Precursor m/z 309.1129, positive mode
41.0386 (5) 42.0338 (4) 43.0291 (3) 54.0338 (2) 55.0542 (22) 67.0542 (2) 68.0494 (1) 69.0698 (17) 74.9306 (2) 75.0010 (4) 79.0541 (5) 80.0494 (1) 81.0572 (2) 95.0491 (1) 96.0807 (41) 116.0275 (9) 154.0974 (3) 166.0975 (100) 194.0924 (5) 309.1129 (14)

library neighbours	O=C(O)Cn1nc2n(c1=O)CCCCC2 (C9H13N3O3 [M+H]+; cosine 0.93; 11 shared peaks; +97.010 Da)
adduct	[M+H]+
candidate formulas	C12H16N6O2S (+0.3 ppm), C14H19F3O2S (-0.5 ppm), C7H19F2N4O5P (-1.6 ppm), C8H19ClF2N4O4 (-2.2 ppm), C7H16F4N6OS (+4.5 ppm); 25 CHNOPSFCl formulas within 5 ppm
formula	C12H16N6O2S
fragments	194.0924 C9H12N3O2+, 166.0975 C8H12N3O+, 154.0974 C7H12N3O+, 116.0275 C3H6N3S+, 69.0698 C5H9+, 55.0542 C4H7+, 42.0338 C2H4N+, 41.0386 C3H5+
smiles	Cc1nnc(NC(=O)Cn2nc3n(c2=O)CCCCC3)s1
instrument	Orbitrap ID-X, MSn scans merged into one pseudo-MS2
collision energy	merged NCE 20/30/40/60
